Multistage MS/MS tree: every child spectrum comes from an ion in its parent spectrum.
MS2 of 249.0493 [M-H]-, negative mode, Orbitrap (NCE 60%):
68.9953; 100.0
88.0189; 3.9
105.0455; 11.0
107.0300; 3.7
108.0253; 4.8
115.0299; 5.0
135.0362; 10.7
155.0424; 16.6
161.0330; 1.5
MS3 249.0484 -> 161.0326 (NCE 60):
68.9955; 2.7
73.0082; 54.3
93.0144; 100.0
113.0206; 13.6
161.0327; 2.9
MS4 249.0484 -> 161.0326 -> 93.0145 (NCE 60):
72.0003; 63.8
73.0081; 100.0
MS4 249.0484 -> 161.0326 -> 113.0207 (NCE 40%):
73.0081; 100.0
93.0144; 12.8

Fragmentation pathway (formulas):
C9H8F3N2O3- -(C3H4O3)-> C6H4F3N2- -(FHN2)-> C6H3F2-
Neutral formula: C9H9F3N2O3
Which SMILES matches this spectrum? O=C(O)Cn1nc(C(F)(F)F)c2c1CCOC2
